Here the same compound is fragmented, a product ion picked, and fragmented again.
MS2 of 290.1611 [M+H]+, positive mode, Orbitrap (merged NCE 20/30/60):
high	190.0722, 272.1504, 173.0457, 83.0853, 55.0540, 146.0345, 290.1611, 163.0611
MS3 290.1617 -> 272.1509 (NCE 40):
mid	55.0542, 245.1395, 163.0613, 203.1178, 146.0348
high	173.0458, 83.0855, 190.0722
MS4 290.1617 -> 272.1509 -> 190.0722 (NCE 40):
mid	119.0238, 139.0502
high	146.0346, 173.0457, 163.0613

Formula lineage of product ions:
C14H20N5O2+ -(H2O)-> C14H18N5O+ -(C6H10)-> C8H8N5O+
formula	C14H19N5O2
smiles	c1nc(-n2cncn2)ccc1C(=O)NC(C)(C)C(C)(C)O
